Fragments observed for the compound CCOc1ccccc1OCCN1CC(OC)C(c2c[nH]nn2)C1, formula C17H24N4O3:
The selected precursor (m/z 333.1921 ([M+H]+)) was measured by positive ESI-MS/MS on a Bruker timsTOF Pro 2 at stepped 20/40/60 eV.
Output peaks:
80.050=14 (C5H6N+)
94.066=5 (C6H8N+)
107.062=7 (C6H7N2+)
108.071=9
135.067=7 (C6H7N4+)
136.075=6
195.125=17 (C9H15N4O+)
333.193=100 (C17H25N4O3+)
Ion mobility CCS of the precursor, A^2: 175.7
